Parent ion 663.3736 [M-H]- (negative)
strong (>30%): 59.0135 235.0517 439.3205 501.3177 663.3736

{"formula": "C36H56O11", "fragments": "439.3205 C29H43O3-, 59.0135 C2H3O2-", "class": "Lipids and lipid-like molecules > Prenol lipids > Triterpenoids", "np_class": "Terpenoids / Triterpenoids", "name": "Ilexhainanoside D", "smiles": "CC1(C)CCC2(C(=O)OC3OC(CO)C(O)C(O)C3O)CCC3(C)C(=CCC4C5(C)CCC(O)C(C)(C(=O)O)C5CCC43C)C2C1O", "reported_from": "Ilex hainanensis", "instrument": "Orbitrap ID-X", "collision_energy": "stepped or merged NCE 20/45/60"}
